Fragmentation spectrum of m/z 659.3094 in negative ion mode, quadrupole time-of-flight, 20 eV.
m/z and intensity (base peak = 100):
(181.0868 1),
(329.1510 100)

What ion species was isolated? [2M-H]-. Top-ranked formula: C18H22N2O4. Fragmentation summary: 329.1510 C18H21N2O4-. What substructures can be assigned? carboxylic acid; amide; methoxy; nitrile; benzene ring. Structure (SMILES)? COc1ccc(C#N)cc1NC(=O)CC1(C(=O)O)CCCCCC1.
